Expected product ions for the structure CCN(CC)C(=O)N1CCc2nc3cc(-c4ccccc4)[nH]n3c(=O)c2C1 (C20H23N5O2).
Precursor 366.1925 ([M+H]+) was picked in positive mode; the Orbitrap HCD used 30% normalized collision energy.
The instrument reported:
72.0442 5 C3H6NO+
74.0962 15 C4H12N+
100.0755 26 C5H10NO+
117.1020 2 C5H13N2O+
238.0975 18 C14H12N3O+
250.0974 22 C15H12N3O+
293.1034 100 C16H13N4O2+
366.1921 8 C20H24N5O2+
